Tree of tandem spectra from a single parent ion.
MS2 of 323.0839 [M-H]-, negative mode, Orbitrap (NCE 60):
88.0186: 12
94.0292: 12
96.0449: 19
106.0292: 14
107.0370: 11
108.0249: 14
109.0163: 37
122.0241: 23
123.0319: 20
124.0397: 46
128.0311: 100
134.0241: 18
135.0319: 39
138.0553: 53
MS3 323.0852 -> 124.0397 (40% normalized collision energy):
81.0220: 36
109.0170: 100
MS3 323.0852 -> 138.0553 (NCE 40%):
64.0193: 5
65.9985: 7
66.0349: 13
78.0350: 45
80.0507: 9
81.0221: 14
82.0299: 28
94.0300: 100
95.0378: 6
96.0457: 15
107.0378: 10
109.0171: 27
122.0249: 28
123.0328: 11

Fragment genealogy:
C15H13F2N2O4- -(C9H7F2NO2)-> C6H6NO2-
C15H13F2N2O4- -(C8H5F2NO2)-> C7H8NO2-
{"formula": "C15H14F2N2O4", "smiles": "COc1cn(CC(=O)Nc2ccc(F)cc2F)c(CO)cc1=O"}
